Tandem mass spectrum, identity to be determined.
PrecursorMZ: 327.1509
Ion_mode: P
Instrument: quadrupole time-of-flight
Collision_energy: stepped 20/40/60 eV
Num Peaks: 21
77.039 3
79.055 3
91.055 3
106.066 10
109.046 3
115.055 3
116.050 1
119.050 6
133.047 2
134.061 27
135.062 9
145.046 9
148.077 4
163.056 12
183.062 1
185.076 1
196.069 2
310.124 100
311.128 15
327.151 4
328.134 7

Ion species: [M+H]+
Fragment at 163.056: C10H8FO+
Is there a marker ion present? 109.046 = fluorobenzyl; 91.055 = benzyl/tropylium
Give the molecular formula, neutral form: C19H19FN2O2
What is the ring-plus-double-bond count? 11
Library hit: 3-({1-[2-(2-fluorophenyl)cyclopropyl]-N-methylformamido}methyl)benzamide
Assigned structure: CN(Cc1cccc(C(N)=O)c1)C(=O)C1CC1c1ccccc1F
